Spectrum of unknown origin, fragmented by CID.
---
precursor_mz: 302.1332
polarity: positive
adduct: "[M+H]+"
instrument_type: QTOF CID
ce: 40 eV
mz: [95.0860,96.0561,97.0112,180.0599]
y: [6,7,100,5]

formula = C16H19N3OS
smiles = O=C(Nc1ccnn1Cc1ccsc1)C1CC2CCC1C2
